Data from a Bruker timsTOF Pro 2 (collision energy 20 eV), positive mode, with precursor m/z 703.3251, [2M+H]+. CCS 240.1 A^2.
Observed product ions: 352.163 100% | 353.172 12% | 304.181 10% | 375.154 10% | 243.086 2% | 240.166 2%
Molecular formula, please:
C20H21N3O3
Canonical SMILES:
CC1c2ccccc2CCN1C(=O)NCCn1c(=O)oc2ccccc21
